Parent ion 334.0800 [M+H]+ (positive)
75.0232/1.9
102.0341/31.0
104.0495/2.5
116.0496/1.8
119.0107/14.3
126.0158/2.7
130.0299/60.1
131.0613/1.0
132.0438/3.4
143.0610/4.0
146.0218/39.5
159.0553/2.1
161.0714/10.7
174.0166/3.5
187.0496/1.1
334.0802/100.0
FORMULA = C16H10F3N3O2
FRAGMENTS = 174.0166 C7H3F3NO+, 161.0714 C9H9N2O+, 146.0218 C6H3F3N+
SMILES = Cn1nc(C(=O)Nc2ccc(F)c(F)c2F)c2ccccc2c1=O
INSTRUMENT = Bruker timsTOF Pro 2
COLLISION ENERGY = 20/40/60 eV combined
CCS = 173.1
